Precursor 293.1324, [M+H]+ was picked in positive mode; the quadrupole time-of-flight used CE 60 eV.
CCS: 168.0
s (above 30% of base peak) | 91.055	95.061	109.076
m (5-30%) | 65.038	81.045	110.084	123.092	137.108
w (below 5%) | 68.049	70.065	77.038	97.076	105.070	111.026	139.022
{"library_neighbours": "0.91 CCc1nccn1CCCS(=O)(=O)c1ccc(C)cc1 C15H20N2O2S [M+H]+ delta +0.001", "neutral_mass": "292.1245", "formula": "C15H20N2O2S", "precursor_ion": "C15H21N2O2S+", "fragments": "137.108 C8H13N2+, 123.092 C7H11N2+, 111.026 C6H7S+, 110.084 C6H10N2+, 109.076 C6H9N2+, 95.061 C5H7N2+, 91.055 C7H7+, 81.045 C4H5N2+", "smiles": "Cc1ncn(CCCS(=O)(=O)c2cccc(C)c2)c1C", "name": "4,5-dimethyl-1-[3-(3-methylbenzenesulfonyl)propyl]-1H-imidazole"}
